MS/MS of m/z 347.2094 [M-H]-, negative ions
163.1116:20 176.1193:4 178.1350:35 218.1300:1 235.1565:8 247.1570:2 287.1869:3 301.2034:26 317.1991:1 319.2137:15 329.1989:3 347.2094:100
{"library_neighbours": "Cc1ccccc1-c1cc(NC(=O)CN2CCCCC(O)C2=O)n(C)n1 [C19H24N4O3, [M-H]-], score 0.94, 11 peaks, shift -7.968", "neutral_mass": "348.2161", "candidate_formulas": "C18H28N4O3 (+1.5 ppm), C17H33ClN2O3 (-3.7 ppm), C12H29N8O2P (+4.5 ppm); 21 CHNOPSFCl formulas within 10 ppm", "formula": "C18H28N4O3", "neutral_losses": "CO (carbon monoxide) to 319.2137", "smiles": "C1CCCCC1c1cc(NC(=O)CN2CCCCC(O)C2=O)n(C)n1", "instrument": "Bruker timsTOF Pro 2", "collision_energy": "stepped 20/40/60 eV", "ccs": "196.4"}
